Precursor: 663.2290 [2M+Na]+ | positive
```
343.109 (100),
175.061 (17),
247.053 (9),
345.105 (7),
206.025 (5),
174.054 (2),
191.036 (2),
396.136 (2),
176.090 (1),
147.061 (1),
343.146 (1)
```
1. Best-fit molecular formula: C16H20N2O3S
2. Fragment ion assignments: 206.025 C8H9NNaO2S+
3. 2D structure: CN(Cc1ccco1)C(=O)CSCc1noc2c1CCCC2
4. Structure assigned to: N-[(furan-2-yl)methyl]-N-methyl-2-{[(4,5,6,7-tetrahydro-1,2-benzoxazol-3-yl)methyl]sulfanyl}acetamide
5. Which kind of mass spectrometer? Bruker timsTOF Pro 2
6. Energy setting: 60 eV
7. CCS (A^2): 250.8
